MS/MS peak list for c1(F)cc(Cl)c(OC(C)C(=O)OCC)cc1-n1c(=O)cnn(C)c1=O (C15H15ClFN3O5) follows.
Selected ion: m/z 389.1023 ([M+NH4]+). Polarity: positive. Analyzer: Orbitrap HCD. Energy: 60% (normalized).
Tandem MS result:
**large, > 30 %** 214.0065
**medium, 5–30 %** 143.0056 [C7H5ClF+] 150.0347 178.0298 198.0117 57.0444 186.0116 179.0375 101.0342 225.0225 226.0305 270.0446 195.9959 151.0426 171.0010 [C8H5ClFO+] 128.0449 [C4H6N3O2+]
